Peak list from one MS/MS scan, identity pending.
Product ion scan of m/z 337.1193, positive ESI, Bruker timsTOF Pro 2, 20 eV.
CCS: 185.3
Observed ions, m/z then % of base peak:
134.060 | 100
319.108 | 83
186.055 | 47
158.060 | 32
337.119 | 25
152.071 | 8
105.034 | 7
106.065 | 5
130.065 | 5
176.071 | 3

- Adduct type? [M+H]+
- Fragmentation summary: 319.108 C19H15N2O3+; 186.055 C11H8NO2+; 134.060 C8H8NO+
- Elemental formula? C19H16N2O4
- Ring/double-bond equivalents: 13
- Propose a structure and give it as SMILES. Cc1c(NC(=O)Cc2cc(-c3ccccc3)on2)cccc1C(=O)O
